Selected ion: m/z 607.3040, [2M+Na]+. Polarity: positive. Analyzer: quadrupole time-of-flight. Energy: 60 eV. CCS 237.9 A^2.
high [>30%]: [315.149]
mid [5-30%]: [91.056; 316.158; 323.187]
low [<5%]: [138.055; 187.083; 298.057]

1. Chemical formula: C19H20N2O
2. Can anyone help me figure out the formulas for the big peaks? 91.056 C7H7+
3. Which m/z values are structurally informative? 91.056 = benzyl/tropylium
4. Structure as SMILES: CCN(Cc1ccc2[nH]ccc2c1)C(=O)c1ccccc1C
5. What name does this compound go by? N-ethyl-N-[(1H-indol-5-yl)methyl]-2-methylbenzamide
